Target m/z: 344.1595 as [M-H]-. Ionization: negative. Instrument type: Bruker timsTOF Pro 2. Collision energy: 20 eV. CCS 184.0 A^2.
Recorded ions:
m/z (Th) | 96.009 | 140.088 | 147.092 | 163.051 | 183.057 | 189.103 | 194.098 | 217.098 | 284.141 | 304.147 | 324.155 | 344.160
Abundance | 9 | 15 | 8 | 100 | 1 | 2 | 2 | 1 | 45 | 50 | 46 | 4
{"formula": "C16H22F3N3O2", "groups": "amide; trifluoromethyl", "smiles": "O=C(CCc1nc(C2CC2)no1)NC1CCCCC1CC(F)(F)F", "name": "3-(3-cyclopropyl-1,2,4-oxadiazol-5-yl)-N-[(1S,2S)-2-(2,2,2-trifluoroethyl)cyclohexyl]propanamide"}
